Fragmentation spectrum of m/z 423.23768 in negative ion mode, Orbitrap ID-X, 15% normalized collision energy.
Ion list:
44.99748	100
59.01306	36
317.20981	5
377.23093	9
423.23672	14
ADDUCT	[M+HCOO]-
CANDIDATE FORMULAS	C15H31FN6O4 (+1.0 ppm), C22H34O5 (-3.0 ppm), C18H30F4N4 (-3.1 ppm), C20H33F3O3 (+3.4 ppm); 13 CHNOPSFCl formulas within 5 ppm
FORMULA	C22H34O5
PRECURSOR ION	C23H35O7-
FRAGMENTS	377.23093 C22H33O5-; 317.20981 C20H29O3-; 59.01306 C2H3O2-; 44.99748 CHO2-
NEUTRAL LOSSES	CH2O2 (formic acid from the adduct) to 377.23093
DIAGNOSTIC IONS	59.01306 = acetate or sugar cross-ring ion
CLASS	Terpene lactones
NP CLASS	Terpenoids > Diterpenoids > Labdane diterpenoids
SMILES	CC(=O)OC1CC(C)C(O)(CCC2=CC(=O)OC2)C2(C)CCCC(C)(C)C12
NAME	vitexilactone
MAIN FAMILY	Lamiaceae
